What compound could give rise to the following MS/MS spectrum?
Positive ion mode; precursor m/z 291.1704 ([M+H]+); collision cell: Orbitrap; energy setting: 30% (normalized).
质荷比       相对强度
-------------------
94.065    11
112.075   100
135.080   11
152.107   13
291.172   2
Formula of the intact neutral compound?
C16H22N2O3
Tentative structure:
COc1cccc(CCNC(=O)C2CC3OCCC3N2)c1
Compound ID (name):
rac-(3aR,5R,6aR)-N-[2-(3-methoxyphenyl)ethyl]-hexahydro-2H-furo[3,2-b]pyrrole-5-carboxamide
